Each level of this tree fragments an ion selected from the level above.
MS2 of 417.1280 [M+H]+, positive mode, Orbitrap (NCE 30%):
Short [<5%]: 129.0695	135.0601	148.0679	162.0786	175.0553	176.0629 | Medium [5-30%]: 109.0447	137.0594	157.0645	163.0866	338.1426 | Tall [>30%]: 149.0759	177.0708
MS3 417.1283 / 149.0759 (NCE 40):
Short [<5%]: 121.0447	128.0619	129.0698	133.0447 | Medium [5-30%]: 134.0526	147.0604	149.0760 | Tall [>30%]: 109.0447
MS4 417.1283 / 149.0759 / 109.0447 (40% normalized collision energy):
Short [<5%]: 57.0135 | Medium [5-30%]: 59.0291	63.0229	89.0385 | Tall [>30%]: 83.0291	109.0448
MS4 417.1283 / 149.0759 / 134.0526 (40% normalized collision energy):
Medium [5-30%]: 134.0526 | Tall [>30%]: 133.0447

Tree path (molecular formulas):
C21H22FN2O4S+, minus C11H12N2O4S gives C10H10F+, minus C3H4 gives C7H6F+
C21H22FN2O4S+, minus C11H12N2O4S gives C10H10F+, minus CH3 gives C9H7F+
Which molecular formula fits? C21H21FN2O4S. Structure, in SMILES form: COc1cc(Cc2noc(C3(Cc4ccccc4F)CC3)n2)ccc1S(C)(=O)=O.
